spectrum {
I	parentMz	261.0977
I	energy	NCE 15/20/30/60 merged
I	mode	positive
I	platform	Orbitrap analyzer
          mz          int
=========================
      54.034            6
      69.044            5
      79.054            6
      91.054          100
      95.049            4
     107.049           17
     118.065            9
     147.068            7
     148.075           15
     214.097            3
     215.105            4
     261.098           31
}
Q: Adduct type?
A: [M+H]+
Q: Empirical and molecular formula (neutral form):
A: C12H12N4O3
Q: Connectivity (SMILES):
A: n1(CC(=O)NCc2ccccc2)ccnc1[N+](=O)[O-]
Q: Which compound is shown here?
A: Benznidazole
